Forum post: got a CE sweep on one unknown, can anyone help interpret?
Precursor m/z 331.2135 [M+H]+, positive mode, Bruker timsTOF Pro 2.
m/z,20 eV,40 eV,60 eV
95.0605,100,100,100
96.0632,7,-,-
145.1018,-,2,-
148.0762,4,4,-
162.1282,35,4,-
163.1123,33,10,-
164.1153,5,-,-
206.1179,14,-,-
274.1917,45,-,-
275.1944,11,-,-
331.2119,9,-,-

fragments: 206.1179 C12H16NO2+; 163.1123 C11H15O+; 162.1282 C11H16N+; 95.0605 C5H7N2+
formula: C18H26N4O2
smiles: C1(C)(C)Cc2oc(C)cc2C(NC(=O)N(C)Cc2cnn(C)c2)C1
name: 3-methyl-3-[(1-methyl-1H-pyrazol-4-yl)methyl]-1-(2,6,6-trimethyl-4,5,6,7-tetrahydro-1-benzofuran-4-yl)urea
